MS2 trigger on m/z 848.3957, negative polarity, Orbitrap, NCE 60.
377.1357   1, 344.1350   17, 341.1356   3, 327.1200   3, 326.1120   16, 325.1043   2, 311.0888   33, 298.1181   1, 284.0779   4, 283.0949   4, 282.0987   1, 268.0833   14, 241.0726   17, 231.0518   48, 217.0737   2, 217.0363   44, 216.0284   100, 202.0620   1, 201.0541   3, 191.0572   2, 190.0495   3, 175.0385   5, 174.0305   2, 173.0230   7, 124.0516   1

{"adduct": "[M-H]-", "formula": "C42H51N13O7", "smiles": "C(C=CCn1c(NC(=O)c2cc(C)nn2CC)nc2cc(C(N)=O)cc(OC)c21)n1c(NC(=O)c2cc(C)nn2CC)nc2cc(C(N)=O)cc(OCCCN3CCOCC3)c21", "name": "diABZI STING agonist-1"}
